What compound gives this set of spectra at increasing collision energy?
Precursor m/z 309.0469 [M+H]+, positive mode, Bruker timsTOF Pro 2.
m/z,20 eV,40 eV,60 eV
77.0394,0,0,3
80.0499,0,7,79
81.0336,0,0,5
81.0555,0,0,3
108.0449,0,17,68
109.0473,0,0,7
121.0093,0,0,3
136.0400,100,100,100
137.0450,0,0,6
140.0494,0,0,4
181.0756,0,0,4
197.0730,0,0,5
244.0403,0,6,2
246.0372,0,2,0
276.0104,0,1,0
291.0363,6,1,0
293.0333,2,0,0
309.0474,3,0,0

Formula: C14H13ClN2O2S
Smiles: CSc1ccc(NC(=O)c2ccc(C)[nH]c2=O)cc1Cl
